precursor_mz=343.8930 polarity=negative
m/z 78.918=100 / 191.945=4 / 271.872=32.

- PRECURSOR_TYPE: [M-H]-
- Identify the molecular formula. C11H9Br2NO2
- Which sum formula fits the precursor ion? C11H8Br2NO2-
- Major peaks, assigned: 271.872 C8H4Br2N-; 191.945 C8H3BrN-; 78.918 Br-
- What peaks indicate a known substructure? 78.918 = bromide
- Structure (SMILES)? CCOC(=O)c1cc2c(Br)cc(Br)cc2[nH]1
- Which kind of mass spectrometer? Orbitrap ID-X
- Collision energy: NCE 60%
